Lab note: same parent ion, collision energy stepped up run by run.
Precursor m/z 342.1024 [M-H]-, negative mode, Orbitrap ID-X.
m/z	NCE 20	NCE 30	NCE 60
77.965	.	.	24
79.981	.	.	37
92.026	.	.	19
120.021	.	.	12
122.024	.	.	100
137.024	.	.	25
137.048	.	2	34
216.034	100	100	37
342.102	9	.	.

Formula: C15H21NO6S
Smiles: COc1ccc(OC)c(S(=O)(=O)NC2(CC(=O)O)CCCC2)c1
